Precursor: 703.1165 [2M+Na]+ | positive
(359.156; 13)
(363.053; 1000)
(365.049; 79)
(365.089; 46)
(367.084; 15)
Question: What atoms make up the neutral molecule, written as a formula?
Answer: C16H12N4O3S
Question: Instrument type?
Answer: Bruker timsTOF Pro 2
Question: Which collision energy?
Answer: 40 eV
Question: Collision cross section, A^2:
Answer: 264.9
